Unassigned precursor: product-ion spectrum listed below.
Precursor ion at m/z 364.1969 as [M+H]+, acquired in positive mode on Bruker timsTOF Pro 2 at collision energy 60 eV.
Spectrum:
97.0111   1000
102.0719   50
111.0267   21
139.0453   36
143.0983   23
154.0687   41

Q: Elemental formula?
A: C18H26FN5S
Q: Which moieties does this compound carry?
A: tertiary amine, pyrrolidine, thiophene
Q: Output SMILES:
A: Cc1nnc(CN(C)CC2CC(F)CN2Cc2cccs2)n1C1CC1
